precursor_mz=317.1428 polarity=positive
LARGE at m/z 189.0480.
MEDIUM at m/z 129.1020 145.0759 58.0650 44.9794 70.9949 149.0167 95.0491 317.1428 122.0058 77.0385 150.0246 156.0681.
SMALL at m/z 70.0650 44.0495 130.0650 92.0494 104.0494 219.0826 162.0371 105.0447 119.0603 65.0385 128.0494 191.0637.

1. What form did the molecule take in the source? [M+H]+
2. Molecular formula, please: C16H20N4OS
3. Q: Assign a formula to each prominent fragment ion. 189.0480 C10H9N2S+, 149.0167 C7H5N2S+, 129.1020 C6H13N2O+, 95.0491 C6H7O+, 58.0650 C3H8N+
4. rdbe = 9
5. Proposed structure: CN1CCC(N(C)Cc2csc(Nc3ccccc3)n2)C1=O
6. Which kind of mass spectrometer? Orbitrap ID-X, MSn scans merged into one pseudo-MS2
7. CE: stepped or merged NCE 20/30/40/60
